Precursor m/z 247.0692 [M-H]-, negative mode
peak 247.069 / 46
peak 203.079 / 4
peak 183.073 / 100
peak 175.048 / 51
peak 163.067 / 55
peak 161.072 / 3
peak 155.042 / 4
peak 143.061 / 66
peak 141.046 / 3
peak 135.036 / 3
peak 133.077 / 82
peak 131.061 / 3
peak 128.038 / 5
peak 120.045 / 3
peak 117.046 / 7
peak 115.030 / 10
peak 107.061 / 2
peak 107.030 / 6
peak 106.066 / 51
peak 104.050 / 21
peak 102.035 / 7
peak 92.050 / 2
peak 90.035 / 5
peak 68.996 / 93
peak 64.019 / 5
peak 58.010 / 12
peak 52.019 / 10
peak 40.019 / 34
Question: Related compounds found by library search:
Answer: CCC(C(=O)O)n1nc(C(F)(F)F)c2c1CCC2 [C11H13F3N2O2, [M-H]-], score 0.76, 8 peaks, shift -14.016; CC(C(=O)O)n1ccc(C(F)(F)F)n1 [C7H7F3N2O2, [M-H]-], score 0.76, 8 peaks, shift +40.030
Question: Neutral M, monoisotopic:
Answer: 248.0773
Question: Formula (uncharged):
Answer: C10H11F3N2O2
Question: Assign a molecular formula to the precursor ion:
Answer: C10H10F3N2O2-
Question: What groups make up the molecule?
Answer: carboxylic acid, pyrazole, trifluoromethyl
Question: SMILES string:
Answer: c1(C(F)(F)F)nn(C(C)C(=O)O)c2c1CCC2
Question: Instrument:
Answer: Orbitrap ID-X, MSn scans merged into one pseudo-MS2
Question: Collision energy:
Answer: stepped or merged NCE 20/30/40/60
